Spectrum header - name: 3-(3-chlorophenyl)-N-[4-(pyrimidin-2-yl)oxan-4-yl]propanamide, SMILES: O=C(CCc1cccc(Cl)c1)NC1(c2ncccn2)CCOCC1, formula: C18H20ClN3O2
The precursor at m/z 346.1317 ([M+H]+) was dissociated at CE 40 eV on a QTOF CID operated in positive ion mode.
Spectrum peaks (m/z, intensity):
m/z 103.0547;3 118.0530;11 121.0765;2 133.0764;100 135.0922;11 139.0312;12 145.0767;4 163.0872;17
Ion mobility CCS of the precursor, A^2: 173.4
